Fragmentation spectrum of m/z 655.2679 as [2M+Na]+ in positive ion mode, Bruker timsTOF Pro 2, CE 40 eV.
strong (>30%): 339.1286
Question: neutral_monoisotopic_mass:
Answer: 316.1399
Question: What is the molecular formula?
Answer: C15H19F3N2O2
